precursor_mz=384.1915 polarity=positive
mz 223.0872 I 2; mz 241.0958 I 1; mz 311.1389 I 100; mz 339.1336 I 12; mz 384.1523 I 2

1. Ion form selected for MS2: [M+H]+
2. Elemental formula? C21H25N3O4
3. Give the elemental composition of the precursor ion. C21H26N3O4+
4. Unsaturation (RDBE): 11
5. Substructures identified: amide; benzene ring; furan
6. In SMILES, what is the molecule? CCCC(=O)Nc1ccc2c(c1)CN(C(=O)c1ccco1)C(C(=O)N(C)C)C2
7. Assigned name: 7-BUTANAMIDO-2-(FURAN-2-CARBONYL)-N,N-DIMETHYL-1,2,3,4-TETRAHYDROISOQUINOLINE-3-CARBOXAMIDE
8. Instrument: Orbitrap ID-X
9. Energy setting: NCE 20
